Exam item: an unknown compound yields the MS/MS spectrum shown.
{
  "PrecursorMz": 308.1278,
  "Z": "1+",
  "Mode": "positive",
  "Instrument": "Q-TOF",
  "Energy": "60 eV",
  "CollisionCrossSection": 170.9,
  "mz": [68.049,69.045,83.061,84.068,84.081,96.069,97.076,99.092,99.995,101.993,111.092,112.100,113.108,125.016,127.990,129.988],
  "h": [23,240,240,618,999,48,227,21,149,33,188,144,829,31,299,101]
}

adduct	[M+H]+
neutral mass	307.1200
precursor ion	C14H19ClN5O+
fragments	127.990 C5H3ClNO+, 113.108 C6H13N2+, 111.092 C6H11N2+, 97.076 C5H9N2+, 84.081 C5H10N+, 84.068 C4H8N2+, 83.061 C4H7N2+, 69.045 C3H5N2+
formula	C14H18ClN5O
rdbe	8
groups	amide, tertiary amine, piperazine, imidazole, aryl chloride
smiles	c1[nH]c(C(=O)N2CCN(CC)C(c3ncc[nH]3)C2)cc1Cl
